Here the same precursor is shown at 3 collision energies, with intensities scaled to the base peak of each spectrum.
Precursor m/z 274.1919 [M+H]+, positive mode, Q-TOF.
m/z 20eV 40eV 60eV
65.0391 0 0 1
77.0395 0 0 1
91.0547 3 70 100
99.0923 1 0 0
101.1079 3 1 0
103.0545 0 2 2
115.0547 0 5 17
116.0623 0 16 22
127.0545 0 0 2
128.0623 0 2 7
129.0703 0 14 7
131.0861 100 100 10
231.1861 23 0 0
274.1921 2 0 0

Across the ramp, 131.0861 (C10H11+) is the base peak at the low end and 91.0547 (C7H7+) at the high end.
Question: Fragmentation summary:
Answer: 231.1861 C15H23N2+, 131.0861 C10H11+, 129.0703 C10H9+, 116.0623 C9H8+, 115.0547 C9H7+, 91.0547 C7H7+
Question: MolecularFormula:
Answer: C16H23N3O
Question: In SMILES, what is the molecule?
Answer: C(C(C)=Cc1ccccc1)N1CCCN(C(N)=O)CC1
